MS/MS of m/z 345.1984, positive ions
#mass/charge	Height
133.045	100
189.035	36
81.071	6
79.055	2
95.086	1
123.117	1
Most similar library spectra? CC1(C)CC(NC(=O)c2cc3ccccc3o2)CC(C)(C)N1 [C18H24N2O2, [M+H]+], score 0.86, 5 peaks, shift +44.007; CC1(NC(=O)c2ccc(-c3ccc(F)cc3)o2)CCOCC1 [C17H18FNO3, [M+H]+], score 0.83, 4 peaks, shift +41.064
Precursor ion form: [M+H]+
Formula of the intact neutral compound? C20H25FN2O2
Which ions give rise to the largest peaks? 189.035 C11H6FO2+; 133.045 C9H6F+; 81.071 C6H9+
Structural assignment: CC1(C)CC(NC(=O)c2ccc(-c3ccc(F)cc3)o2)CC(C)(C)N1
Instrument: Bruker timsTOF Pro 2
CE: 60 eV
CCS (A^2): 188.3
